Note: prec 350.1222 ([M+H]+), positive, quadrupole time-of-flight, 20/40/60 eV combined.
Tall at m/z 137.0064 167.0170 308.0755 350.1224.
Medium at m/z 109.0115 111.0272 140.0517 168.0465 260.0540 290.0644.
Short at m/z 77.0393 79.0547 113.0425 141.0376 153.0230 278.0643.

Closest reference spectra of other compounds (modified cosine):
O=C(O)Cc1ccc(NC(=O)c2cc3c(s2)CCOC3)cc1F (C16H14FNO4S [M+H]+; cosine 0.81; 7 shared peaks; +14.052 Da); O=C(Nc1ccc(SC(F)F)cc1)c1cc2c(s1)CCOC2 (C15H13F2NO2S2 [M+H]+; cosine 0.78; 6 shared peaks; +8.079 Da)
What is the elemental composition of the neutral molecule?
C18H20FNO3S
Top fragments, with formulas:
308.0755 C15H15FNO3S+; 290.0644 C15H13FNO2S+; 260.0540 C14H11FNOS+; 168.0465 C8H7FNO2+; 140.0517 C7H7FNO+
Which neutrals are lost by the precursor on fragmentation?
C3H6 (propene) to 308.0755
Please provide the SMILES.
s1c(C(=O)N(c2ccc(OC)c(F)c2)C(C)C)cc2c1CCOC2
